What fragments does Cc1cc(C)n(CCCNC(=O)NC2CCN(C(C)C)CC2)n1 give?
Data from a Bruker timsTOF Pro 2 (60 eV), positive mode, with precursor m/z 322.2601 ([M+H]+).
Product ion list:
79.054 [3%](C6H7+) 82.066 [17%](C5H8N+) 84.044 [4%](C4H6NO+) 84.081 [87%](C5H10N+) 85.039 [10%](C3H5N2O+) 95.061 [7%](C5H7N2+) 97.076 [22%](C5H9N2+) 109.076 [76%](C6H9N2+) 113.035 [13%] 113.071 [10%](C5H9N2O+) 126.128 [24%](C8H16N+) 127.087 [23%](C6H11N2O+) 137.108 [100%](C8H13N2+) 141.066 [10%] 169.134 [12%](C9H17N2O+) 180.113 [13%](C9H14N3O+)
